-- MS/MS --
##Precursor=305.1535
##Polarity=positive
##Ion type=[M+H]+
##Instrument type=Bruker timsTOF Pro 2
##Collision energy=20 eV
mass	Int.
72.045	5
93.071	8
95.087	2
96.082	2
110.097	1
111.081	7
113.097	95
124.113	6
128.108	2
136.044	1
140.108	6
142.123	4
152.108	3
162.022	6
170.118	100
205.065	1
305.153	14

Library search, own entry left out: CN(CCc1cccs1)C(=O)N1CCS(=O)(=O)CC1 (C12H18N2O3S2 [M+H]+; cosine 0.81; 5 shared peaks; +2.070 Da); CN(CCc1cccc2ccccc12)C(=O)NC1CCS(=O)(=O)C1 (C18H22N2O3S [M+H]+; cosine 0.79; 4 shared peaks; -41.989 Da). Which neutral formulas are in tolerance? C13H24N2O4S (+1.8 ppm), C15H25ClO4 (+6.9 ppm), C19H19F3 (+7.7 ppm), C9H17F5N6 (+9.0 ppm); 29 CHNOPSFCl formulas within 10 ppm. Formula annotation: C13H24N2O4S. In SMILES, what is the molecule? CN(CCC1CCOCC1)C(=O)N1CCS(=O)(=O)CC1. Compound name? N-methyl-N-[2-(oxan-4-yl)ethyl]-1,1-dioxo-1lambda6-thiomorpholine-4-carboxamide.
